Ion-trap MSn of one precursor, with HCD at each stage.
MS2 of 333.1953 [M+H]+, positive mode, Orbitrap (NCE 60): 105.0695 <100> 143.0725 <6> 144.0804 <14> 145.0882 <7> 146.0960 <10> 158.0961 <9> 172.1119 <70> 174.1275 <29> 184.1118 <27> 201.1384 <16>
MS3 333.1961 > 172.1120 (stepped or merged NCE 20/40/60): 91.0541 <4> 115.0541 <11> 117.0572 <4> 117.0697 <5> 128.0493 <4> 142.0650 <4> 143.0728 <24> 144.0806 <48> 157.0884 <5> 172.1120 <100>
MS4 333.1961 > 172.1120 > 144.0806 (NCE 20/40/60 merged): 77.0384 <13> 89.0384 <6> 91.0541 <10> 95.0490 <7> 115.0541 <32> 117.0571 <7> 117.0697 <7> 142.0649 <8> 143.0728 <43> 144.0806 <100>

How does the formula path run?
C22H25N2O+ -(C10H11NO)-> C12H14N+ -(C2H4)-> C10H10N+
1. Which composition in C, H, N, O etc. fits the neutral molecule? C22H24N2O
2. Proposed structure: C1Cc2cn(CC)c3cccc(c23)CN1C(=O)Cc1ccccc1C
3. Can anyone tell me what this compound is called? 1-(1-ETHYL-1,3,4,6-TETRAHYDRO-5H-AZEPINO[5,4,3-CD]INDOL-5-YL)-2-(2-METHYLPHENYL)-1-ETHANONE
